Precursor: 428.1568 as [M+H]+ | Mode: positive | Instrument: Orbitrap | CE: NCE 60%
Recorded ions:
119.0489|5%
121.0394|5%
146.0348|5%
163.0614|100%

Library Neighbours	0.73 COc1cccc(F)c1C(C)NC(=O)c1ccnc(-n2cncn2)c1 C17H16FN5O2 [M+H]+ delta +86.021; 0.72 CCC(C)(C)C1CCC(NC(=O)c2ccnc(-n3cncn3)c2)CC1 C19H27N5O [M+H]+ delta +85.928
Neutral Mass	427.1492
Candidate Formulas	C13H26F4N3O6P (0.0 ppm), C20H21N5O6 (+0.8 ppm), C22H31Cl2NOS (-1.9 ppm), C10H27F2N7O5S2 (+2.8 ppm); 90 CHNOPSFCl formulas within 5 ppm
Formula	C20H21N5O6
Precursor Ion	C20H22N5O6+
Groups	carboxylic acid; amide; guanidine; benzene ring
Smiles	NC1=NC(=O)C2C(CCc3ccc(C(=O)NC(CCC(=O)O)C(=O)O)cc3)=CN=C2N1
Name	Pemetrexed (disodium hemipenta
